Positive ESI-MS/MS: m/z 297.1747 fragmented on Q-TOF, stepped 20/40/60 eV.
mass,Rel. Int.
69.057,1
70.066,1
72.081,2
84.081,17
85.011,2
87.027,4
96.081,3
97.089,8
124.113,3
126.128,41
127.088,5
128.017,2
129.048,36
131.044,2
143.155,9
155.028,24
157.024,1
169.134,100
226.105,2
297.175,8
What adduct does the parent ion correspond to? [M+H]+. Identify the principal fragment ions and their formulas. 169.134 C9H17N2O+, 129.048 C5H9N2S+, 126.128 C8H16N+. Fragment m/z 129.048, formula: C5H9N2S+. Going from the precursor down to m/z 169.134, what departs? C5H8N2S. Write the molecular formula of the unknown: C14H24N4OS. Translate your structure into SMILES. CCC(CN1CCCC1)NC(=O)Nc1nc(C)c(C)s1.
